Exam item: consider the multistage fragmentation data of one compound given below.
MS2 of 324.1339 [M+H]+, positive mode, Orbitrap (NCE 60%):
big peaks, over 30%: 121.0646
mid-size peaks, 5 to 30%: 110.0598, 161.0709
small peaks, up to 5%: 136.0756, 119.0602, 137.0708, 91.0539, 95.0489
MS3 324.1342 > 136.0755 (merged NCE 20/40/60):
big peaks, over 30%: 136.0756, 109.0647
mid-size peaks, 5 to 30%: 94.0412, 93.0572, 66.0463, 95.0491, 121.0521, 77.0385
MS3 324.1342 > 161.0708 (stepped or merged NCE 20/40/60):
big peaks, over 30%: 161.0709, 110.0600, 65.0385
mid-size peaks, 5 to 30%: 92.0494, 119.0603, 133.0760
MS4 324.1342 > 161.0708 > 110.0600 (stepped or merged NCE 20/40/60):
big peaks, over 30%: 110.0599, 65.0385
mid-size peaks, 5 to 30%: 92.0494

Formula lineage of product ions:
C18H18N3O3+ -(C10H8N2O2)-> C8H10NO+
C18H18N3O3+ -(C9H9NO2)-> C9H9N2O+ -(C3HN)-> C6H8NO+
1. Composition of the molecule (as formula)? C18H17N3O3
2. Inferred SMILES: COc1ccc(CNC(=O)c2cnc3ccc(C)cn3c2=O)cc1
